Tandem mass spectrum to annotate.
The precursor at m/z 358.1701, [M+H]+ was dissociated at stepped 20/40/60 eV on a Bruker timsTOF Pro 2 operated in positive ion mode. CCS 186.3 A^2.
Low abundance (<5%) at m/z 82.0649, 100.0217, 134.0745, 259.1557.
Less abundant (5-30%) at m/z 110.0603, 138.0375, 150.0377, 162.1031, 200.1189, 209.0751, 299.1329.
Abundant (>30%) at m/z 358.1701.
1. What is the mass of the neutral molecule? 357.1623
2. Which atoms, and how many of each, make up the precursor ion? C18H24N5OS+
3. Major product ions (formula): 299.1329 C16H19N4S+; 209.0751 C10H13N2OS+; 200.1189 C12H14N3+; 162.1031 C9H12N3+; 150.0377 C8H8NS+; 138.0375 C7H8NS+; 110.0603 C6H8NO+; 82.0649 C5H8N+
4. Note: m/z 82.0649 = C5H8N+
5. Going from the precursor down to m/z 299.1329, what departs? C2H5NO
6. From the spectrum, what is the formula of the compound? C18H23N5OS
7. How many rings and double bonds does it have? 10
8. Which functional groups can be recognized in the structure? amide; aniline nitrogen; pyrrolidine; thiazole; pyrimidine
9. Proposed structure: CC(=O)NC1(c2nc(C)cs2)CCN(c2ncnc3c2CCCC3)C1
